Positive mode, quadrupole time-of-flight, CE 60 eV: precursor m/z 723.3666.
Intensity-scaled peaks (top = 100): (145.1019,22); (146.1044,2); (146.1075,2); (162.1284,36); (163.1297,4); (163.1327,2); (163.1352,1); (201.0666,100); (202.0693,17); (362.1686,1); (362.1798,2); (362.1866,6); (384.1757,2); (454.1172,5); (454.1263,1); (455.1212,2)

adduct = [2M+H]+
formula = C22H23N3O2
smiles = Cc1ccc(C2CCCN2C(=O)CCc2nc3ccccc3c(=O)[nH]2)cc1
